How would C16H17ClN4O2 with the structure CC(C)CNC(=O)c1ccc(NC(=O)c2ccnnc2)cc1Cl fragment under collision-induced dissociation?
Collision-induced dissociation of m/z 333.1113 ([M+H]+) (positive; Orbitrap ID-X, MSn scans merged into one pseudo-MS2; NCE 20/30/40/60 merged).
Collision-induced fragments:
50.0151 (5), 51.0229 (67), 63.0229 (4), 72.9839 (34), 79.0289 (4, C4H3N2+), 98.9995 (36), 106.0398 (5, C5H4N3+), 107.0239 (20, C5H3N2O+), 145.0050 (4), 154.9893 (88), 179.9846 (4, C8H3ClNO2+), 260.0221 (100, C12H7ClN3O2+)
